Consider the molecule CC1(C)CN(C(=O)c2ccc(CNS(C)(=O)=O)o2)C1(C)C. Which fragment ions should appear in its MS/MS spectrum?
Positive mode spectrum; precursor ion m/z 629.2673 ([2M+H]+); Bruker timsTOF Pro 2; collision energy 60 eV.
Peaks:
mass_to_charge = { 122.024, 202.017, 231.043 };
intensity = { 5, 100, 14 };
label = ["C6H4NO2+", "C7H8NO4S+", "C8H11N2O4S+"]
Ion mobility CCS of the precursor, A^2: 237.6
